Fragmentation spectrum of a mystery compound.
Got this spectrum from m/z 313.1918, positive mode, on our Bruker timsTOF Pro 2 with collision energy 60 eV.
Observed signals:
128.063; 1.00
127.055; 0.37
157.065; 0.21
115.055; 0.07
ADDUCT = [M+H]+
NEUTRAL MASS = 312.1838
FORMULA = C19H24N2O2
GROUPS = amide; tertiary amine; benzene ring; piperidine; furan
SMILES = CC1CCN(CC(=O)NC(c2ccccc2)c2ccco2)CC1
